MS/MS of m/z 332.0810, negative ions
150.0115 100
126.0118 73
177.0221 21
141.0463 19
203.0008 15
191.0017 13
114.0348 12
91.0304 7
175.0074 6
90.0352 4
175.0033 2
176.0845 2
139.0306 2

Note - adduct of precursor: [M-H]-. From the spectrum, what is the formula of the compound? C16H16ClN3O3. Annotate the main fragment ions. 203.0008 C10H4ClN2O-; 177.0221 C9H6ClN2-; 175.0074 C9H4ClN2-; 141.0463 C9H5N2-; 90.0352 C6H4N-. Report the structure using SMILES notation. CC(NC(=O)c1cnn(-c2cccc(Cl)c2)c1)(C(=O)O)C1CC1. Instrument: Bruker timsTOF Pro 2. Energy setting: 60 eV. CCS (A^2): 186.4.
